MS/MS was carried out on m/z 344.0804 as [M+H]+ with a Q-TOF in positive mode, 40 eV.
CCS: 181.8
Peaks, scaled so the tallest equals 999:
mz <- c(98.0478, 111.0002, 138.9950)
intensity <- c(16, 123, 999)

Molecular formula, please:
C17H14ClN3O3
Suggested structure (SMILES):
Cc1noc(COc2ccc(NC(=O)c3ccccc3Cl)cc2)n1
Common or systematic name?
2-chloro-N-{4-[(3-methyl-1,2,4-oxadiazol-5-yl)methoxy]phenyl}benzamide
